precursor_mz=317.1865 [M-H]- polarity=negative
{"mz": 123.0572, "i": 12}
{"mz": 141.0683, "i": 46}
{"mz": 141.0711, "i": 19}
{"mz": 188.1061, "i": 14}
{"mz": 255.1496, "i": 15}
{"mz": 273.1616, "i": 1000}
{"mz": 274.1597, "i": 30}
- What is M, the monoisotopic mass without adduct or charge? 318.1943
- Formulas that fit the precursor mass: C18H26N2O3 (-1.8 ppm), C15H27FN2O4 (-5.4 ppm), C16H23FN6 (-9.6 ppm); 17 CHNOPSFCl formulas within 10 ppm
- Give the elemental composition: C18H26N2O3
- SMILES: Cc1cc(C)c(CNC(=O)C(NC(=O)C2CC2)C(C)O)c(C)c1
- Instrument: Bruker timsTOF Pro 2
- Energy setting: 20 eV
- Collision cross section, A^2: 188.8
